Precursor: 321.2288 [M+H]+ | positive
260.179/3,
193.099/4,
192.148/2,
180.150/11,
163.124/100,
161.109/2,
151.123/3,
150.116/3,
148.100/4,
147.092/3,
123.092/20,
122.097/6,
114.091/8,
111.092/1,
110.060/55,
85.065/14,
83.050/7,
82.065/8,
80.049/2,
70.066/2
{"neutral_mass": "320.2212", "candidate_formulas": "C17H28N4O2 (+0.9 ppm), C10H28N10S (-1.2 ppm), C16H33ClN2O2 (-4.8 ppm); 13 CHNOPSFCl formulas within 10 ppm", "formula": "C17H28N4O2", "groups": "amide, methoxy, secondary amine, piperidine, pyrrolidine, pyrazole", "smiles": "COC1(C(=O)N2CCCC2c2c(C)nn(C)c2C)CCNCC1", "instrument": "Bruker timsTOF Pro 2", "collision_energy": "40 eV", "ccs": "176.3"}
